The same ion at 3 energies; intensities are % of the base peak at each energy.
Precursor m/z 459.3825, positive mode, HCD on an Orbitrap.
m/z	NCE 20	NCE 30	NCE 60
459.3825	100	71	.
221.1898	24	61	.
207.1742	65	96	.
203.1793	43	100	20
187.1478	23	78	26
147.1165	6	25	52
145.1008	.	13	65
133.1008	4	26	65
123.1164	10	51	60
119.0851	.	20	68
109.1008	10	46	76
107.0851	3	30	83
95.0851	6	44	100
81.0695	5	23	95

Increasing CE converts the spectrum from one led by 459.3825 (C30H51O3+) to one led by 95.0851 (C7H11+).
{"adduct": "[M+H-H2O]+", "formula": "C30H52O4", "class": "Prenol lipids / Triterpenoids", "np_class": "Terpenoids > Triterpenoids > Dammarane and Protostane triterpenoids", "smiles": "C1(C(C)(O)CCC=C(C)C)CCC2(C)C1C(O)CC1C3(C)CCC(O)C(C)(C)C3C(O)CC12C", "name": "Protopanaxatriol"}
